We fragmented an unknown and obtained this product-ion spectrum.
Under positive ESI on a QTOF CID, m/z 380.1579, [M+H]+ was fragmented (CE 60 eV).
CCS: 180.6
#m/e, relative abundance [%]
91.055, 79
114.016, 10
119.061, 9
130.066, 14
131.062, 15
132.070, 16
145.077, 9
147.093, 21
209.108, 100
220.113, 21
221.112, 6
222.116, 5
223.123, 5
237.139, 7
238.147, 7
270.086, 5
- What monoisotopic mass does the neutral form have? 379.1496
- Formula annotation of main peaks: 270.086 C15H10F2N3+; 222.116 C15H14N2+; 114.016 C5H2F2N+
- So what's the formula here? C22H19F2N3O
- Note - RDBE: 14
- Identify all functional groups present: amide; aniline nitrogen; benzene ring; pyridine; aryl fluoride
- Name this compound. 1-benzyl-5-(3,5-difluoropyridine-2-carbonyl)-2,3,4,5-tetrahydro-1H-1,5-benzodiazepine
- Give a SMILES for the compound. O=C(c1ncc(F)cc1F)N1CCCN(Cc2ccccc2)c2ccccc21
